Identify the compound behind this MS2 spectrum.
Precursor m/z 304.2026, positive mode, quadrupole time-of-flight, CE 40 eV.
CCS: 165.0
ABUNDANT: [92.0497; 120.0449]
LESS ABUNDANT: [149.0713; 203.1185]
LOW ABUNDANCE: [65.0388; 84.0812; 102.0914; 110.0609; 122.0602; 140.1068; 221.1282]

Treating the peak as [M+H]+ leaves a neutral of 304.2026 - 1.0073 = 303.1953 Da.
How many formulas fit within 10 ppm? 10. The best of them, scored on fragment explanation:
C10H25N9S -0.1 ppm, 56%
C17H25N3O2 +2.1 ppm, 98%
C10H22FN9O +7.2 ppm, 71%
Of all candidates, C17H25N3O2 explains the product ions best (+2.1 ppm, RDBE 7).
Given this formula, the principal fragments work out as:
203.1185 C12H15N2O+, loss of C5H11NO
149.0713 C8H9N2O+, loss of C9H17NO
120.0449 C7H6NO+, loss of C10H20N2O
92.0497 C6H6N+, loss of C11H20N2O2
Fragments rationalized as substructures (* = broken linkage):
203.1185 *C1CCN(C(=O)c2cccc(C)n2)CC1
120.0449 *C(=O)c1cccc(C)n1
92.0497 *c1cccc(C)n1
Taken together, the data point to Cc1cccc(C(=O)N2CCC(N3CCOC(C)C3)CC2)n1 (C17H25N3O2).
